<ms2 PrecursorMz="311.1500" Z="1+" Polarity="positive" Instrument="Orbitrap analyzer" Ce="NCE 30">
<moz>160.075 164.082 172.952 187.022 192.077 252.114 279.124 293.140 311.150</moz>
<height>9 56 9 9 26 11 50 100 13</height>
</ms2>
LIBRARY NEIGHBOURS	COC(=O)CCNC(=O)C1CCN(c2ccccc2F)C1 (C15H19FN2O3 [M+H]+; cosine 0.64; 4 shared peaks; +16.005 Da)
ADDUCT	[M+H]+
CANDIDATE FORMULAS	C9H19F5N4O2 (-0.3 ppm), C17H18N4O2 (-0.8 ppm), C14H22ClF3N2 (+1.2 ppm), C11H24Cl2N6 (-4.0 ppm); 18 CHNOPSFCl formulas within 5 ppm
FORMULA	C17H18N4O2
FRAGMENTS	293.140 C17H17N4O+, 279.124 C16H15N4O+
NAME	7-ETHYL-N-(2-METHOXY-5-METHYLPHENYL)PYRAZOLO[1,5-A]PYRIMIDINE-5-CARBOXAMIDE
SMILES	CCc1cc(C(=O)Nc2cc(C)ccc2OC)nc2ccnn12
